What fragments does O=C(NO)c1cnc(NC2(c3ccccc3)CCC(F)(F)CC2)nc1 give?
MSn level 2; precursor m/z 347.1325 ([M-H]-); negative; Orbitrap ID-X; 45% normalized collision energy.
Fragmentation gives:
Large (above 30% of base peak): 152.0340; 57.9931
Medium (5-30%): 135.0312; 122.0359; 108.0439; 108.0202; 94.0408; 92.0252
Small (below 5%): 347.1338; 121.0281; 111.0201
